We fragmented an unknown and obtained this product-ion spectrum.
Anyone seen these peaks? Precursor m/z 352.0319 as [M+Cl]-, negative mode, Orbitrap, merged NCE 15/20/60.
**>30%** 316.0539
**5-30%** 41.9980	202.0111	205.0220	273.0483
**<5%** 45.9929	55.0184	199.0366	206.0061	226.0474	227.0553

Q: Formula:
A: C12H10F3N3O4
Q: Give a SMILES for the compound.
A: CC1(C)NC(=O)N(c2ccc([N+](=O)[O-])c(C(F)(F)F)c2)C1=O
Q: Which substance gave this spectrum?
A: nilutamide
